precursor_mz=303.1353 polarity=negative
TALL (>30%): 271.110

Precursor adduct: [M-H]-. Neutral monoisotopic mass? 304.1423. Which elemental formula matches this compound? C16H20N2O4. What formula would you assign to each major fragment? 271.110 C15H15N2O3-. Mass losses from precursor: CH4O (methanol) to 271.110. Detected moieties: amide; lactam; phenol; methoxy; benzene ring; pyrrolidine. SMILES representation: COC(C(=O)N1C2CCC1CC(=O)NC2)c1ccc(O)cc1. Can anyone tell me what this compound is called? 9-[2-(4-hydroxyphenyl)-2-methoxyacetyl]-3,9-diazabicyclo[4.2.1]nonan-4-one. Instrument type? Bruker timsTOF Pro 2. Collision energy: stepped 20/40/60 eV. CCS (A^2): 192.5.
